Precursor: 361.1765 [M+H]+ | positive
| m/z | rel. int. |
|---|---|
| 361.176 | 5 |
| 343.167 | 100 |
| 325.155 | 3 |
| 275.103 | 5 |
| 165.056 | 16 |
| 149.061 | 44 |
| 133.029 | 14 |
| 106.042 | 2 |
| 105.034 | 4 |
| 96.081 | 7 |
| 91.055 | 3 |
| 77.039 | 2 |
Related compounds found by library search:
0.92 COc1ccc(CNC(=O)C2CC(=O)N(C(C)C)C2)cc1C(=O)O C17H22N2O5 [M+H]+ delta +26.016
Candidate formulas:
C15H20F4N6 (+1.8 ppm), C19H24N2O5 (+1.9 ppm), C18H29ClO5 (-3.1 ppm), C17H21FN6O2 (-4.9 ppm), C19H33ClS2 (-5.5 ppm); 68 CHNOPSFCl formulas within 10 ppm
Formula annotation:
C19H24N2O5
Fragment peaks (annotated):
343.167 C19H23N2O4+, 275.103 C14H15N2O4+, 165.056 C9H9O3+, 149.061 C9H9O2+, 133.029 C8H5O2+, 105.034 C7H5O+, 96.081 C6H10N+
From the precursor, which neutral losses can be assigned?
H2O (water) to 343.167
Enter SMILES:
N(Cc1ccc(OC)c(C(=O)O)c1)C(=O)C1CC(=O)N(C2CCCC2)C1
Instrument:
Bruker timsTOF Pro 2
Collision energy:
20/40/60 eV combined
Collision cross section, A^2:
182.6
